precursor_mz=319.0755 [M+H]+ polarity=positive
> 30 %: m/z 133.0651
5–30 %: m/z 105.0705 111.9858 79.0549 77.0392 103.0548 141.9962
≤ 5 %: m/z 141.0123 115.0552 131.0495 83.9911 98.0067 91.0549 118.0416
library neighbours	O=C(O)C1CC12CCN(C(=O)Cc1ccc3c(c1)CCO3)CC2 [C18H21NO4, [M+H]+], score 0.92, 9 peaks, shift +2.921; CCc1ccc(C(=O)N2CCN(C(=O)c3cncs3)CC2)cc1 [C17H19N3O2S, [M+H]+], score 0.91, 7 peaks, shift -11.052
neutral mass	318.0674
candidate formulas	C18H13F3S (-2.5 ppm), C15H14N2O4S (+2.5 ppm), C18H11ClN4 (+3.1 ppm), C12H13ClF2N4O2 (-4.0 ppm); 79 CHNOPSFCl formulas within 10 ppm
formula	C15H14N2O4S
fragments	141.9962 C5H4NO2S+, 141.0123 C5H5N2OS+, 133.0651 C9H9O+, 111.9858 C4H2NOS+, 105.0705 C8H9+, 103.0548 C8H7+, 79.0549 C6H7+, 77.0392 C6H5+
rdbe	10
smiles	O=C(Cc1ccc2c(c1)CCO2)NCc1nc(C(=O)O)cs1
instrument	Bruker timsTOF Pro 2
collision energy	60 eV
ccs	177.9
